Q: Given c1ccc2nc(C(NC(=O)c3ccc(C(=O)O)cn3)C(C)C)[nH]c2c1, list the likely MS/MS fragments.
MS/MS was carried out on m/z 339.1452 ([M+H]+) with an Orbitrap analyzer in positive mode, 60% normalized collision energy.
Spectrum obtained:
203.0822 | 0.05
173.1075 | 1.00
163.0867 | 0.18
158.0838 | 0.61
157.0759 | 0.05
145.0759 | 0.09
140.0342 | 0.14
135.0917 | 0.09
133.0759 | 0.11
132.0681 | 0.20
131.0603 | 0.14
119.0603 | 0.17
92.0493 | 0.09
55.0541 | 0.09
